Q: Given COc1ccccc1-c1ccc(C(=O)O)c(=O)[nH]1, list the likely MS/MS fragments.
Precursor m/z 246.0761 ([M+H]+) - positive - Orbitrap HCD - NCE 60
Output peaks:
| m/z | rel. int. |
|---|---|
| 53.002 | 11 |
| 95.013 | 10 |
| 129.057 | 24 |
| 131.049 | 11 |
| 145.052 | 13 |
| 145.065 | 13 |
| 156.044 | 47 |
| 157.052 | 100 |
| 185.047 | 56 |
| 212.034 | 21 |
| 230.045 | 12 |
| 231.052 | 14 |
